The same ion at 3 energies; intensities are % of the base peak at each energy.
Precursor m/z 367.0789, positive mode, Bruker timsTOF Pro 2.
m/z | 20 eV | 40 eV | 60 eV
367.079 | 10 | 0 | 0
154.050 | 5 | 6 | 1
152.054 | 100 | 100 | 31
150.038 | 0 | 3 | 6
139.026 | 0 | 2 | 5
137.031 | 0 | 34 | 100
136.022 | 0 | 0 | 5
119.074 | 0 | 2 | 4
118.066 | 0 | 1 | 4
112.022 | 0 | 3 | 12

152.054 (C8H10NS+) rules the low-energy spectrum, and 137.031 (C7H7NS+) rules the high-energy one.
1. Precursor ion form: [M+H]+
2. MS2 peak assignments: 152.054 C8H10NS+, 137.031 C7H7NS+, 112.022 C5H6NS+
3. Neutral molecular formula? C16H18N2O4S2
4. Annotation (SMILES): Cc1csc(C2(NS(=O)(=O)c3cccc4c3OCCO4)CCC2)n1
